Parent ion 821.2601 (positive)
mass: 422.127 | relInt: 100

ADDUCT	[2M+Na]+
NEUTRAL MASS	399.1365
FORMULA	C19H21N5O3S
INSTRUMENT	Bruker timsTOF Pro 2
COLLISION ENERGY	40 eV
CCS	268.4
